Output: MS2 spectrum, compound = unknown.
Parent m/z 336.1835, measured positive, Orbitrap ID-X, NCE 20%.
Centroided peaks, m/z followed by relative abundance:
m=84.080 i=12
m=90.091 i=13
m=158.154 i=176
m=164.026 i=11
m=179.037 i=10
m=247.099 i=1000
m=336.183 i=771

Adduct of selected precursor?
[M+H]+
Precursor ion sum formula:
C18H27ClN3O+
Peak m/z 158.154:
C9H20NO+
Loss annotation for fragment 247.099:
C4H11NO
Assigned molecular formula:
C18H26ClN3O
Based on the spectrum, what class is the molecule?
Organoheterocyclic compounds > Quinolines and derivatives > Aminoquinolines and derivatives
Write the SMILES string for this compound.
n1ccc(NC(C)CCCN(CC)CCO)c2ccc(Cl)cc12
Name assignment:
Hydroxychloroquine
